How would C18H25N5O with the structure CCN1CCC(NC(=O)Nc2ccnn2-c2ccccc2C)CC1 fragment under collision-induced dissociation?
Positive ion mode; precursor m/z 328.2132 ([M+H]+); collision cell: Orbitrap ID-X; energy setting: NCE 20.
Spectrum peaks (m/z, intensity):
strong (>30%): 155.1179 [C8H15N2O+] 174.1028 [C10H12N3+] 328.2133 [C18H26N5O+]
medium (5-30%): 129.1387 [C7H17N2+] 200.0820 [C11H10N3O+]
weak (<5%): 112.1122 [C7H14N+]
